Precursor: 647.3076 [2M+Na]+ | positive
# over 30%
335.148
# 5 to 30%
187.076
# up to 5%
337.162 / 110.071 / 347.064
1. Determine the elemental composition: C17H20N4O2
2. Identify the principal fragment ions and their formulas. 335.148 C17H20N4NaO2+; 187.076 C12H11O2+
3. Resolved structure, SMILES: C(NC(=O)c1oc2c(C)ccc(C)c2c1C)c1nncn1CC
4. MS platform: Bruker timsTOF Pro 2
5. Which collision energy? 60 eV
6. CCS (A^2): 247.3
